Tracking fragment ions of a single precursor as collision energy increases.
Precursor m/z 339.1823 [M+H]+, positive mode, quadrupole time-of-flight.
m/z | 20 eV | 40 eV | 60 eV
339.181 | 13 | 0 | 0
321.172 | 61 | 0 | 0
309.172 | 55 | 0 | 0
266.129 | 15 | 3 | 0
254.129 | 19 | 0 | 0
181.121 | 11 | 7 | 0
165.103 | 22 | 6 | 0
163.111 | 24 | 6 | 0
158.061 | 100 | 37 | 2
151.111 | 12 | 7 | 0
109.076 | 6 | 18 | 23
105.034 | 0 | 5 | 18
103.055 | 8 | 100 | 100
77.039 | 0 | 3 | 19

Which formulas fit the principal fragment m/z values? 321.172 C19H21N4O+, 309.172 C18H21N4O+, 165.103 C9H13N2O+, 158.061 C10H8NO+, 109.076 C6H9N2+, 77.039 C6H5+
Formula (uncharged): C19H22N4O2
SMILES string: Cc1nn(C)cc1C1OCCC1NCc1ncc(-c2ccccc2)o1
